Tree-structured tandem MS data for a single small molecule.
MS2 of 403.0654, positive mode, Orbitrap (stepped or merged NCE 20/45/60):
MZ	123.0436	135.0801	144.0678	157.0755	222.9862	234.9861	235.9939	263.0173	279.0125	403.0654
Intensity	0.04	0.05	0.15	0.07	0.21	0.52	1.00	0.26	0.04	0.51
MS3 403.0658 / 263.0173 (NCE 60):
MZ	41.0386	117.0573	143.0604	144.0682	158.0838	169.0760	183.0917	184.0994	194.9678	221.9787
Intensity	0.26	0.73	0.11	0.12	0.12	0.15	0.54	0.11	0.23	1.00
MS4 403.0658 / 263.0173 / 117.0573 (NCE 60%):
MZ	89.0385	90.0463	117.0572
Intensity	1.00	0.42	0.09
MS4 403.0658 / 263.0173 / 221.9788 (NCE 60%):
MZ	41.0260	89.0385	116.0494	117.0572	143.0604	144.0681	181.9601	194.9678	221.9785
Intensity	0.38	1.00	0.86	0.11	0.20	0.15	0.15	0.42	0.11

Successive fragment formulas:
C19H20BrN2O3+, minus C7H8O3 gives C12H12BrN2+, minus C3H5 gives C9H7BrN2+
ADDUCT: [M+H]+
FORMULA: C19H19BrN2O3
SMILES: COc1ccc(OCC(O)Cn2cnc(-c3ccc(Br)cc3)c2)cc1
